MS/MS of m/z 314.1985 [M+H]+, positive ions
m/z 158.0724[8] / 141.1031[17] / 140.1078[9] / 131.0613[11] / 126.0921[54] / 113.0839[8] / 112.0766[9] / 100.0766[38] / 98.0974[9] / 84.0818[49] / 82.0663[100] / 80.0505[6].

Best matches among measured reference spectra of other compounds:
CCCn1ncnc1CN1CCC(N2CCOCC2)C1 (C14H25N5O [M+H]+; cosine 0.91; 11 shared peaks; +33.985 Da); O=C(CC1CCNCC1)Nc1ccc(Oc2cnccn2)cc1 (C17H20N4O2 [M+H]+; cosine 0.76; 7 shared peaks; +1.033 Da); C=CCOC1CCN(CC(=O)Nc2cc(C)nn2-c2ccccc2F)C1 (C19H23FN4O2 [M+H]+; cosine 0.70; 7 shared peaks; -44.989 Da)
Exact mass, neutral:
313.1903
What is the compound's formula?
C17H23N5O
SMILES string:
c1ccc(-n2ncnc2CN2CCC(N3CCOCC3)C2)cc1
Name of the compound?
4-{1-[(1-phenyl-1H-1,2,4-triazol-5-yl)methyl]pyrrolidin-3-yl}morpholine
MS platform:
Bruker timsTOF Pro 2
Collision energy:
60 eV
CCS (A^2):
172.9
